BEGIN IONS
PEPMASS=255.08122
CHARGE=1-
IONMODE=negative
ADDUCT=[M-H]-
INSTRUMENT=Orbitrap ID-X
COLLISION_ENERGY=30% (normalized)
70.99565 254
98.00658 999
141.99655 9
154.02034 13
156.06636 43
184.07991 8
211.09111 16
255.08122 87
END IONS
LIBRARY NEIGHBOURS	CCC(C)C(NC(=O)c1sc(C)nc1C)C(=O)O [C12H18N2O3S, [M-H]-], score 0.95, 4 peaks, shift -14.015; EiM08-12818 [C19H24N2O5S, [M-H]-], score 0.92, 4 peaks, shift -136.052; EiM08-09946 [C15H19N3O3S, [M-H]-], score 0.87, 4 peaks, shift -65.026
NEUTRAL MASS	256.0882
CANDIDATE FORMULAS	C11H16N2O3S (+1.3 ppm), C9H18F2N2S2 (+2.1 ppm), C11H14ClFN4 (-2.4 ppm), C9H18FO5P (+3.5 ppm), C12H9FN6 (+4.8 ppm); 13 CHNOPSFCl formulas within 5 ppm
FORMULA	C11H16N2O3S
FRAGMENTS	156.06636 C7H10NO3-, 98.00658 C4H4NS-
GROUPS	carboxylic acid, amide, thiazole
SMILES	Cc1ncsc1C(=O)NC(C(=O)O)C(C)(C)C
